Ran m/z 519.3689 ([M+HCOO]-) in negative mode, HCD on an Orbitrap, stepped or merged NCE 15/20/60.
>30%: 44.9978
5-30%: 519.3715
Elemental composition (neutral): C30H50O4. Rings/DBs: 6. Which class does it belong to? Lipids and lipid-like molecules > Steroids and steroid derivatives. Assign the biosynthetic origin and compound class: Terpenoids / Triterpenoids. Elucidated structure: CC(CCC(O)C(C)(C)O)C1CCC2(C)C3CC=C4C(CCC(O)C4(C)C)C3(C)C(=O)CC12C. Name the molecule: Bryodulcosigenin. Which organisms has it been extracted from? Siraitia grosvenorii.
